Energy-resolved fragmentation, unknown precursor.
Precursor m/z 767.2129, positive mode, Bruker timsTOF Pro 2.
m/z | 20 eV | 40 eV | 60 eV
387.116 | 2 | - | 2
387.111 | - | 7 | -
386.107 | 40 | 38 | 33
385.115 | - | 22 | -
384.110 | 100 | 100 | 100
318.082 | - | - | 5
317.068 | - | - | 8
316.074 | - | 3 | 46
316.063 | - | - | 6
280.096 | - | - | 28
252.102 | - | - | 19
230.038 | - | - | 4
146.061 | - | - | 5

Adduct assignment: [2M+H]+. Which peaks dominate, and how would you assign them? 384.110 C20H19ClN3O3+; 316.074 C17H15ClNO3+; 252.102 C16H14NO2+. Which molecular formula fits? C20H18ClN3O3. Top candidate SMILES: O=C(Cc1cc(Cl)c2c(c1)OCCO2)Nc1cccc(Cn2ccnc2)c1.
